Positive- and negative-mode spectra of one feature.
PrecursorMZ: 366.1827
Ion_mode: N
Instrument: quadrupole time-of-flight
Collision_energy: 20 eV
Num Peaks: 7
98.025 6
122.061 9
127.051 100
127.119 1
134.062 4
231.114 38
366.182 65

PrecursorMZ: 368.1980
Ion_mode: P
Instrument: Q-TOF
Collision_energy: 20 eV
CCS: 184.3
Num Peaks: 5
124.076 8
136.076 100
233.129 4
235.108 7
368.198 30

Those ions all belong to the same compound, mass 367.1900 from 366.1827 as [M-H]-; 367.1907 from 368.1980 as [M+H]+.
Question: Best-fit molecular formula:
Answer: C21H25N3O3
Question: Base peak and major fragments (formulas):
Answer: from the [M-H]- precursor, 231.114 C13H15N2O2-; 134.062 C8H8NO-; 127.051 C5H7N2O2-; 122.061 C7H8NO-; 98.025 C4H4NO2-
Question: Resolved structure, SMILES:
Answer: Cc1cc(C)c(CNC(=O)C2CC(=O)N(CCc3ccccc3)C2)c(=O)[nH]1
